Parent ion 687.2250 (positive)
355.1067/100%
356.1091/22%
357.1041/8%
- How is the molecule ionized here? [2M+Na]+
- From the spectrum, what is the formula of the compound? C15H19F3N2OS
- DBE: 6
- Instrument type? Bruker timsTOF Pro 2
- Collision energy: 20 eV
- CCS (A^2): 254.4
